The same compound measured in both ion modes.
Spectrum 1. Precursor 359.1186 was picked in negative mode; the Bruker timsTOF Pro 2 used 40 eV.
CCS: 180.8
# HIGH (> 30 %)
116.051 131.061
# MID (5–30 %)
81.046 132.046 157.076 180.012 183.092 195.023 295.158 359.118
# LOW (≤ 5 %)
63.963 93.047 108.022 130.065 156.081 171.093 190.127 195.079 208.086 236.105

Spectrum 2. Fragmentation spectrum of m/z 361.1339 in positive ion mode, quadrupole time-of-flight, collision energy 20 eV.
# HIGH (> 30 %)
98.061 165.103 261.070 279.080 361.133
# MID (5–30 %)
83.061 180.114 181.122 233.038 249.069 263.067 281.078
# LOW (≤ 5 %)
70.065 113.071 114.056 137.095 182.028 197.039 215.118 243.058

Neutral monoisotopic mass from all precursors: 360.1259 from 359.1186 as [M-H]-; 360.1266 from 361.1339 as [M+H]+.
formula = C17H20N4O3S
fragments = from the [M-H]- precursor, 195.023 C8H7N2O2S-, 132.046 C8H6NO-, 131.061 C8H7N2-, 116.051 C8H6N-, 81.046 C4H5N2-
smiles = Cc1cccc(S(=O)(=O)NC2CCCOC2c2cnn(C)c2)c1C#N
